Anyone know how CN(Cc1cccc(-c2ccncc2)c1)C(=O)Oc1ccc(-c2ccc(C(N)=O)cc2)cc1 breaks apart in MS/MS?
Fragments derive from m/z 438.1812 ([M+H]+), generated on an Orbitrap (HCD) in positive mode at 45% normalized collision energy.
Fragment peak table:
Minor (up to 5%): 336.137 | Moderate (5 to 30%): 169.089	197.060	364.133	382.145 | Major (over 30%): 168.081	196.052
